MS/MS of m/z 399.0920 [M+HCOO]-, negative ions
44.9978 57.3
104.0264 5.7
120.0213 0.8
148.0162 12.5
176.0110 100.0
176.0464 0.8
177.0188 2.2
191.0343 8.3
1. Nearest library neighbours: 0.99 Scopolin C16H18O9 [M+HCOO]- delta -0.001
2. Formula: C16H18O9
3. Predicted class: Coumarins and derivatives / Coumarin glycosides
4. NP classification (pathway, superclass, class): Shikimates and Phenylpropanoids; Coumarins; Simple coumarins
5. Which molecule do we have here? Magnolioside
6. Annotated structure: COc1cc2oc(=O)ccc2cc1OC1OC(CO)C(O)C(O)C1O
7. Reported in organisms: Artemisia santolinifolia, Artemisia gmelinii, Artemisia chamaemelifolia and others
8. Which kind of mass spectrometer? Orbitrap ID-X
9. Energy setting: NCE 60%
